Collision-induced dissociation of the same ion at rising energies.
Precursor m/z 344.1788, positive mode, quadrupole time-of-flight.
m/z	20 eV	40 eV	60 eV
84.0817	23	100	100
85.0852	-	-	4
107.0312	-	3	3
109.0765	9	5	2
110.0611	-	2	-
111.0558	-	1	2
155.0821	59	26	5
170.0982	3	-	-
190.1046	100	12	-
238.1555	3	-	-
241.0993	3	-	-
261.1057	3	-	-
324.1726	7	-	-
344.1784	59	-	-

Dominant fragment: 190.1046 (C9H14F2NO+) at low energy, 84.0817 (C5H10N+) at high energy.
{"adduct": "[M+H]+", "formula": "C16H23F2N3O3", "smiles": "CC(F)(F)CC(=O)N1CCCCC1c1nnc(C2CCOCC2)o1", "name": "3,3-difluoro-1-{2-[5-(oxan-4-yl)-1,3,4-oxadiazol-2-yl]piperidin-1-yl}butan-1-one"}
